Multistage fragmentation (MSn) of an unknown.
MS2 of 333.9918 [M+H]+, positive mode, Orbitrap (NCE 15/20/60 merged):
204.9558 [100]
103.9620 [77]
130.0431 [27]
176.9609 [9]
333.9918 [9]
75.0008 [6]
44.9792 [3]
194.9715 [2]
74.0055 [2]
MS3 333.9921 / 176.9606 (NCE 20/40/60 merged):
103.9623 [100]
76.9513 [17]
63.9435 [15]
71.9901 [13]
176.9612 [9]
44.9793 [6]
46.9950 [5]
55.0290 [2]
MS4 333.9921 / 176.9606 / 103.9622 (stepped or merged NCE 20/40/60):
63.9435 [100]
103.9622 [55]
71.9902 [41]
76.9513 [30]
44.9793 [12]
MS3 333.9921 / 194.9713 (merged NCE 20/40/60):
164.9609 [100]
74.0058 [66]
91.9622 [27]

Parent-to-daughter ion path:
C9H12N5OS4+, minus C5H7N3OS gives C4H5N2S3+
1. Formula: C9H11N5OS4
2. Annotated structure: CCc1nnc(NC(=O)CSc2nc(SC)ns2)s1
